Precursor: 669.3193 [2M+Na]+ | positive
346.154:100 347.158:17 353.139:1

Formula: C16H22FN3O3. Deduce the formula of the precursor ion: C32H44F2N6NaO6+. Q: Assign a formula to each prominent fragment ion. 346.154 C16H22FN3NaO3+. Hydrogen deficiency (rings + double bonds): 7. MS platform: Bruker timsTOF Pro 2. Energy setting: stepped 20/40/60 eV. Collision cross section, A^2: 248.4.
